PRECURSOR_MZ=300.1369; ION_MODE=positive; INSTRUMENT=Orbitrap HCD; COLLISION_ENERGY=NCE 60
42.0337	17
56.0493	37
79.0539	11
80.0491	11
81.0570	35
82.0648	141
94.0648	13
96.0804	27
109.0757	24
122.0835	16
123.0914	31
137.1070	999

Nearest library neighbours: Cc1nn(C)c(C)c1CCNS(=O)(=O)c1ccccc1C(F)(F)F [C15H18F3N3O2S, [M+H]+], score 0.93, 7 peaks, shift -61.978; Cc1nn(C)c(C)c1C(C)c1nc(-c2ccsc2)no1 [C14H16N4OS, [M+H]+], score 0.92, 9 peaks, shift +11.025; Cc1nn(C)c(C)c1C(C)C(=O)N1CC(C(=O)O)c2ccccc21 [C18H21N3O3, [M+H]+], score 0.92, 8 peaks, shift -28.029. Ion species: [M+H]+. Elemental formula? C13H21N3O3S. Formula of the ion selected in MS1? C13H22N3O3S+. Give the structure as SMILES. Cc1nn(C)c(C)c1C(C)C(=O)N1CCS(=O)(=O)CC1.
